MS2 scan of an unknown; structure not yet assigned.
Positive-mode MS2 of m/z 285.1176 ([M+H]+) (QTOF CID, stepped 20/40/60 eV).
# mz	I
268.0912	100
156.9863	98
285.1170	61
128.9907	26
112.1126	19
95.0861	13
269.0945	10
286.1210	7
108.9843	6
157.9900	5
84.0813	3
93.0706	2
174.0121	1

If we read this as [M+H]+, the neutral should be 285.1176 - 1.0073 = 284.1103 Da.
formula_candidates=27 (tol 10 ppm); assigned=C14H18ClFN2O; error=+4.1 ppm; rdbe=6
Assigned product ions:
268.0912 C14H16ClFNO+, loss of ammonia (H3N)
156.9863 C7H3ClFO+, loss of C7H16N2
128.9907 C6H3ClF+, loss of C8H16N2O
112.1126 C7H14N+, loss of C7H5ClFNO
108.9843 C6H2Cl+, loss of C8H17FN2O
95.0861 C7H11+, loss of C7H8ClFN2O
Give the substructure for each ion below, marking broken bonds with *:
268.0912 *C(C)C1CCCCN1C(=O)c1ccc(Cl)cc1F
156.9863 *C(=O)c1ccc(Cl)cc1F
128.9907 *c1ccc(Cl)cc1F
108.9843 *c1ccc(Cl)cc1*
The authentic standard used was 1-[1-(4-chloro-2-fluorobenzoyl)piperidin-2-yl]ethan-1-amine, C14H18ClFN2O, SMILES CC(N)C1CCCCN1C(=O)c1ccc(Cl)cc1F.
Stereo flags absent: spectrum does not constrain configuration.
